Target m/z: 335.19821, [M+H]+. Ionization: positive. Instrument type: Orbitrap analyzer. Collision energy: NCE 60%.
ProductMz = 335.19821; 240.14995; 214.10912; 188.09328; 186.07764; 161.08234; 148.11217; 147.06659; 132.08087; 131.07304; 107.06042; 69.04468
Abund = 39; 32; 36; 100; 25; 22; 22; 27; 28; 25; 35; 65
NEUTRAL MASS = 334.1906
FORMULA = C19H22N6
FRAGMENTS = 214.10912 C11H12N5+, 188.09328 C9H10N5+, 69.04468 C3H5N2+
GROUPS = aniline nitrogen; benzene ring; piperazine; imidazole; pyrimidine
SMILES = Cc1ccc(C)c(N2CCN(c3cc(-n4ccnc4)ncn3)CC2)c1
NAME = 4-[4-(2,5-dimethylphenyl)piperazin-1-yl]-6-(1H-imidazol-1-yl)pyrimidine
